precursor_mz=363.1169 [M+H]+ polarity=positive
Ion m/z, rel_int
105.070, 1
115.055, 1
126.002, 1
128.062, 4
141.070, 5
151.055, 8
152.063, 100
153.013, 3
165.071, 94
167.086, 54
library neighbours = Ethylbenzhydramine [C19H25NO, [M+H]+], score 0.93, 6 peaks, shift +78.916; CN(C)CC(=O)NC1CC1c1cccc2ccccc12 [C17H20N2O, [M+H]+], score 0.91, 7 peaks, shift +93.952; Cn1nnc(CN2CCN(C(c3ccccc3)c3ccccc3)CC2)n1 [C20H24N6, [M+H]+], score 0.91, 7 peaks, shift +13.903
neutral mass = 362.1089
candidate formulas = C21H18N2O2S (+2.0 ppm), C15H26ClF3S2 (-5.6 ppm), C18H22N2O2S2 (-7.3 ppm), C14H25ClF2O4S (-9.4 ppm); 123 CHNOPSFCl formulas within 10 ppm
formula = C21H18N2O2S
precursor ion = C21H19N2O2S+
fragments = 167.086 C13H11+, 165.071 C13H9+
smiles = O=c1c2sccc2ncn1CCOC(c1ccccc1)c1ccccc1
instrument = Bruker timsTOF Pro 2
collision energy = 60 eV
ccs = 182.4
